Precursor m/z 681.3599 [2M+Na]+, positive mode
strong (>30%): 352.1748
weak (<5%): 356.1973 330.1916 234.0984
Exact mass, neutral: 329.1852. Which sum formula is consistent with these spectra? C17H23N5O2. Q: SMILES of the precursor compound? CC1CCCCC1N(C)C(=O)CCc1nc(-c2ncccn2)no1. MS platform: Bruker timsTOF Pro 2. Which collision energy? 40 eV. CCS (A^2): 244.7.
